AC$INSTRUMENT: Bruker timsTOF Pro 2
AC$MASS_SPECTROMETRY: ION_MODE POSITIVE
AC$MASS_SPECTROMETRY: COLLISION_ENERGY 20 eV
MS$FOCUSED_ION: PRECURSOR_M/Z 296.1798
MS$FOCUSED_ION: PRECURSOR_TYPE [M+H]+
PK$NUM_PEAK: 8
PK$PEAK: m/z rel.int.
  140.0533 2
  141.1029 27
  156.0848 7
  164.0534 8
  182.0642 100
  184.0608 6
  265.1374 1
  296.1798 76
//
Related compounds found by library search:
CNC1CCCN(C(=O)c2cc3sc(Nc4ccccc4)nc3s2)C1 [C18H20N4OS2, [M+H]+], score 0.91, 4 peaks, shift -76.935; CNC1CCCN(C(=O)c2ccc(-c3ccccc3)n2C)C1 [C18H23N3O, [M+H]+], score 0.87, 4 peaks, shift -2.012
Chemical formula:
C15H25N3OS
Calculated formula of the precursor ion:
C15H26N3OS+
Peak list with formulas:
182.0642 C9H12NOS+, 164.0534 C9H10NS+, 141.1029 C7H13N2O+
Structural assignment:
n1c(C)sc(C(=O)N2CCC(CNC)C2)c1CC(C)C
Give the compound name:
methyl({1-[2-methyl-4-(2-methylpropyl)-1,3-thiazole-5-carbonyl]pyrrolidin-3-yl}methyl)amine
